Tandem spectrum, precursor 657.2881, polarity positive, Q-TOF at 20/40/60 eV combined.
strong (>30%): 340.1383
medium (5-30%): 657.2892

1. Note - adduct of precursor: [2M+Na]+
2. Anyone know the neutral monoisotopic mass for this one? 317.1488
3. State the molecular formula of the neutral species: C15H19N5O3
4. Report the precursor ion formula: C30H38N10NaO6+
